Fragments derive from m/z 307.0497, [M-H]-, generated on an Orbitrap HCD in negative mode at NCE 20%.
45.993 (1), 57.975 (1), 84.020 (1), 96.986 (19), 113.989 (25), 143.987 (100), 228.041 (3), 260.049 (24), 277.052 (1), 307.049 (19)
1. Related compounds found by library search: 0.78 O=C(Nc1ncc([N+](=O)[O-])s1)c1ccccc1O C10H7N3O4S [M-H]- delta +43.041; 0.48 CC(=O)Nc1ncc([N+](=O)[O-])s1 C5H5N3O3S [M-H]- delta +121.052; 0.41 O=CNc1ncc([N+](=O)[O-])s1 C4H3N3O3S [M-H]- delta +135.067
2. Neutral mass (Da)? 308.0579
3. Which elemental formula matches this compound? C12H12N4O4S
4. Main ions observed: 260.049 C12H10N3O2S-, 143.987 C3H2N3O2S-, 113.989 C3H2N2OS-, 96.986 C3HN2S-
5. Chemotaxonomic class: Azoles / Thiazoles
6. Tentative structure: N(Cc1ccc(OC)cc1)C(=O)Nc1ncc([N+](=O)[O-])s1
7. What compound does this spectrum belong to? AR-A014418
